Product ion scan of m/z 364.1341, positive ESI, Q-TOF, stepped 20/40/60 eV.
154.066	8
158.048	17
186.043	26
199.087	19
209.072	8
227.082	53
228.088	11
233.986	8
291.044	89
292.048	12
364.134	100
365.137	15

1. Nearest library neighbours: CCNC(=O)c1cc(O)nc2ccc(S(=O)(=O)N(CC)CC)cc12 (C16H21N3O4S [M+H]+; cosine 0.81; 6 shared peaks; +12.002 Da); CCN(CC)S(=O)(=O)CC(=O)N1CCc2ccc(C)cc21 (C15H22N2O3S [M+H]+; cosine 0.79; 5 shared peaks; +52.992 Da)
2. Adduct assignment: [M+H]+
3. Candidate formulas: C15H26NO5PS (-0.3 ppm), C9H21Cl2F2N9 (+0.9 ppm), C17H21N3O4S (+4.3 ppm), C12H19ClF5N5 (+5.3 ppm), C22H21NO2S (-6.8 ppm); 93 CHNOPSFCl formulas within 10 ppm
4. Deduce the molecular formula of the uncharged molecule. C17H21N3O4S
5. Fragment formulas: 291.044 C13H11N2O4S+; 233.986 C10H4NO4S+; 227.082 C13H11N2O2+; 199.087 C12H11N2O+; 186.043 C10H6N2O2+
6. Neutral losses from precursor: C4H11N (diethylamine) to 291.044
7. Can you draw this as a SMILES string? C=CCNC(=O)c1cc(O)nc2ccc(S(=O)(=O)N(CC)CC)cc12
8. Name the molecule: 6-(diethylsulfamoyl)-2-hydroxy-N-(prop-2-en-1-yl)quinoline-4-carboxamide
